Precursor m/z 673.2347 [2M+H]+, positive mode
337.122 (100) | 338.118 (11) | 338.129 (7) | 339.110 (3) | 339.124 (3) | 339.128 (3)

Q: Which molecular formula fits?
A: C16H20N2O4S
Q: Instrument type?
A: Bruker timsTOF Pro 2
Q: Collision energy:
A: 20 eV
Q: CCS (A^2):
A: 237.9
